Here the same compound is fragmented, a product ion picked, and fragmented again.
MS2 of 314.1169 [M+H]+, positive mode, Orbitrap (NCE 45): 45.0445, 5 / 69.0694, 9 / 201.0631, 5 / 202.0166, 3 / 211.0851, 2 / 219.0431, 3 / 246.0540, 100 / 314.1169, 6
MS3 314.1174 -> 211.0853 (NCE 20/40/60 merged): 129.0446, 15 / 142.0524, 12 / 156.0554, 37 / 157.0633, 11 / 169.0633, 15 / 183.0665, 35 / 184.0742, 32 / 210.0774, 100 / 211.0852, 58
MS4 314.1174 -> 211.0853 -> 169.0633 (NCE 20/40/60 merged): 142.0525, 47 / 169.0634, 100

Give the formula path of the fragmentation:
C16H17ClN5+ -(C5H8Cl)-> C11H9N5+ -(CH2N2)-> C10H7N3+
From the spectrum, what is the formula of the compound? C16H16ClN5
Annotated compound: 1-(2-chlorophenyl)-N-cyclopentyl-1H-pyrazolo[3,4-d]pyrimidin-4-amine
Which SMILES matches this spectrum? Clc1ccccc1-n1ncc2c(NC3CCCC3)ncnc21
